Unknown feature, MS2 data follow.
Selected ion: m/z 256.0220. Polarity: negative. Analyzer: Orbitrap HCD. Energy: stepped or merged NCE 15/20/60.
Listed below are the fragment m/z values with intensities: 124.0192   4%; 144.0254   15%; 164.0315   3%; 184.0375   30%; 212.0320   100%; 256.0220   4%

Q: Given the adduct [M-H]-, what is the neutral mass? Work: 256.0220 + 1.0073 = 257.0293 Da.
Candidate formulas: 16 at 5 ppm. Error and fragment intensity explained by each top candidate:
C14H5F2NO2 +1.7 ppm, 80%
C9H3N7O3 -1.8 ppm, 90%
C11H6F3NO3 -2.7 ppm, 100%
C7H12ClNO7 -3.7 ppm, 87%
C6H12FN3O3S2 -4.4 ppm, 100%
Tie-break: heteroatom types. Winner C11H6F3NO3 (-2.7 ppm, RDBE 8); runner-up C6H12FN3O3S2 needs more element kinds.
Reading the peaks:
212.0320 C10H5F3NO-, loss of carbon dioxide (CO2)
184.0375 C9H5F3N-, loss of C2O3
124.0192 C9H2N-, loss of C2H3F3O3
Our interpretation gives 5-[3-(trifluoromethyl)phenyl]-1,3-oxazole-4-carboxylic acid (C11H6F3NO3): O=C(O)c1ncoc1-c1cccc(C(F)(F)F)c1
